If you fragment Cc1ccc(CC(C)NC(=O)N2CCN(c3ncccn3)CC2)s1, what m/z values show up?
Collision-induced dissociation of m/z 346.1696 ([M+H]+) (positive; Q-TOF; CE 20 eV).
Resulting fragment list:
- 122.0716 9
- 139.0582 3
- 165.1141 100
- 191.0933 8
- 234.1351 2
Ion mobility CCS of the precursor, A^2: 175.8
